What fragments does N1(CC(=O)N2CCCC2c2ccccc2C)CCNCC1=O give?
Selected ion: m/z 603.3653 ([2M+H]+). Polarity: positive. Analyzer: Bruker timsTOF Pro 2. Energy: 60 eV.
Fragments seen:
**dominant (>30%)** 85.077, 113.072, 141.067, 162.129
**intermediate (5-30%)** 145.102
CCS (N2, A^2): 236.8
